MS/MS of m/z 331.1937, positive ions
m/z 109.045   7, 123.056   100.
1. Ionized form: [M+H]+
2. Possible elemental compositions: C16H28FN2O2P (-2.5 ppm), C18H23FN4O (+2.5 ppm), C17H28ClFN2O (-3.0 ppm), C14H28F2O6 (+3.1 ppm), C13H26N6O2S (+8.0 ppm); 29 CHNOPSFCl formulas within 10 ppm
3. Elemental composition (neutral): C18H23FN4O
4. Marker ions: 109.045 = fluorobenzyl
5. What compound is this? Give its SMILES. Cc1c(C(=O)N2CCCN(Cc3ccc(F)cc3)CC2)cnn1C
6. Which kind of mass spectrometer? Bruker timsTOF Pro 2
7. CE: 40 eV
8. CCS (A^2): 177.0
